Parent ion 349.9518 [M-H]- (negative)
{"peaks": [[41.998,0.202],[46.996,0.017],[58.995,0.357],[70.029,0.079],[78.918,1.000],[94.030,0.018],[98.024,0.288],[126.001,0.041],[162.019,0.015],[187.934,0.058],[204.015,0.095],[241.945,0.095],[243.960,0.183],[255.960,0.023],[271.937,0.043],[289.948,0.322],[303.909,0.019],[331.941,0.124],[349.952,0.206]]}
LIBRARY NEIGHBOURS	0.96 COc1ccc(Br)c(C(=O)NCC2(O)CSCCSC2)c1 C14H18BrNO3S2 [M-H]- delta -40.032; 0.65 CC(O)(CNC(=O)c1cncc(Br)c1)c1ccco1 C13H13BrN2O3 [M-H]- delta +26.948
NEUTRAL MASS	350.9598
FORMULA	C11H14BrNO3S2
FRAGMENTS	289.948 C9H9BrNO3S-, 98.024 C4H4NO2-, 78.918 Br-, 58.995 C2H3S-, 41.998 CNO-
SMILES	O=C(NCC1(O)CSCCSC1)c1ccc(Br)o1
INSTRUMENT	Orbitrap ID-X, MSn scans merged into one pseudo-MS2
COLLISION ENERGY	NCE 20/30/40/60 merged
